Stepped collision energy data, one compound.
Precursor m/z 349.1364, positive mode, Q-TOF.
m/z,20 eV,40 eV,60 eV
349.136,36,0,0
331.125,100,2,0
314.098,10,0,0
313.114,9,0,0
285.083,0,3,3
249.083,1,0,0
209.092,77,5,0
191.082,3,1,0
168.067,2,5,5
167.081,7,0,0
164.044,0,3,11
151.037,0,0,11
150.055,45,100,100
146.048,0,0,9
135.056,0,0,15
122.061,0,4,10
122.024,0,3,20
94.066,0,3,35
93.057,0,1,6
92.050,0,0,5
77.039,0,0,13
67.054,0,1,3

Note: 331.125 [C18H17F2N2O2+] is the top peak at low CE, replaced by 150.055 [C8H8NO2+] once the energy is high.
Q: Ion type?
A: [M+H]+
Q: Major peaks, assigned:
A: 331.125 C18H17F2N2O2+, 209.092 C10H13N2O3+, 164.044 C10H6F2+, 151.037 C9H5F2+, 150.055 C8H8NO2+, 77.039 C6H5+
Q: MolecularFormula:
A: C18H18F2N2O3
Q: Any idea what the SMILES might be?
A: C1(O)CC(c2cc(F)ccc2F)N(C(=O)c2coc(C3CCC3)n2)C1
